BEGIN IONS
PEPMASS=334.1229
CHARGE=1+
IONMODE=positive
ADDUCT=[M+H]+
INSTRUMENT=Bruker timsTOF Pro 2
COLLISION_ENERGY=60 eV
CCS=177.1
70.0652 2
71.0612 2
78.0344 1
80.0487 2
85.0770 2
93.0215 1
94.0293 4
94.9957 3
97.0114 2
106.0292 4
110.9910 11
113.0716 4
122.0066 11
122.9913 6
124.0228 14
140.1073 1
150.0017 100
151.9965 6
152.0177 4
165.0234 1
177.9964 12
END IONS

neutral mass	333.1147
fragments	177.9964 C8H4NO2S+, 150.0017 C7H4NOS+, 124.0228 C6H6NS+
formula	C16H19N3O3S
groups	amide, piperazine, furan, thiazole
name	1-{4-[2-(furan-2-yl)-1,3-thiazole-5-carbonyl]piperazin-1-yl}-2-methylpropan-1-one
smiles	CC(C)C(=O)N1CCN(C(=O)c2cnc(-c3ccco3)s2)CC1
